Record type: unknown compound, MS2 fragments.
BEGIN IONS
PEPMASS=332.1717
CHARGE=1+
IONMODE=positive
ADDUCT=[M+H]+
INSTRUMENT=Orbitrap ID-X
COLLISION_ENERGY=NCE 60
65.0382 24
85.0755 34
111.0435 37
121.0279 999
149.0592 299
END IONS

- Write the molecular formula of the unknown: C16H21N5O3
- What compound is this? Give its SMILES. c1(C(=O)NCc2nc(OC)nc(N(C)C)n2)ccc(OCC)cc1
